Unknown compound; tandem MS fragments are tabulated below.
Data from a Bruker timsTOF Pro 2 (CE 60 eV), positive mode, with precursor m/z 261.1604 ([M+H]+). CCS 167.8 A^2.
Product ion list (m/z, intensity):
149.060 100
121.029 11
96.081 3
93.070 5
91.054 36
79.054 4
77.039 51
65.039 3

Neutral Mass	260.1525
Precursor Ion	C15H21N2O2+
Fragments	149.060 C9H9O2+, 121.029 C7H5O2+, 93.070 C7H9+, 91.054 C7H7+, 77.039 C6H5+
Formula	C15H20N2O2
Rdbe	7
Groups	amide; primary amine; furan
Smiles	C1CCCc2cc(C(=O)NC3CC4(C3)CC4N)oc21
Name	N-{1-aminospiro[2.3]hexan-5-yl}-4,5,6,7-tetrahydro-1-benzofuran-2-carboxamide
